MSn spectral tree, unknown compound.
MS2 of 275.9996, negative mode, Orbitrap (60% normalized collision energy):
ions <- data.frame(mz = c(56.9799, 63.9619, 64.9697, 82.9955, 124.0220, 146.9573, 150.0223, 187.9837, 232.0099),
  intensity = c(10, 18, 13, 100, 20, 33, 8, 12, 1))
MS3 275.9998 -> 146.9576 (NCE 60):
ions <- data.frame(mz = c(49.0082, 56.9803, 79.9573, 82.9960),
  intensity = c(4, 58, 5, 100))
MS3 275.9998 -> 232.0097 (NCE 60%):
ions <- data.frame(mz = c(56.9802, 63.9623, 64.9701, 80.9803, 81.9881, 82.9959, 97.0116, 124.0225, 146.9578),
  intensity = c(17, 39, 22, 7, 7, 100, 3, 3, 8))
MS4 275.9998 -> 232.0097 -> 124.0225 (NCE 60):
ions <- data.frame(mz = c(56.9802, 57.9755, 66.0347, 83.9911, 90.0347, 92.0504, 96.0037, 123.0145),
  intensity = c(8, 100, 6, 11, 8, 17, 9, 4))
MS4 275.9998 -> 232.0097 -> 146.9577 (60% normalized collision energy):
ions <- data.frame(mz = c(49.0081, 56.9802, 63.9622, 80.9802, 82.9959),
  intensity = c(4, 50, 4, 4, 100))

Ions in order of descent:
C9H10NO5S2- -(C5H7NO3)-> C4H3O2S2-
C9H10NO5S2- -(CO2)-> C8H10NO3S2- -(C4H7NO)-> C4H3O2S2-
What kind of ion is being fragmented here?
[M-H]-
Elemental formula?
C9H11NO5S2
Which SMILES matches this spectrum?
C1COCCN1S(=O)(=O)c1csc(C(=O)O)c1
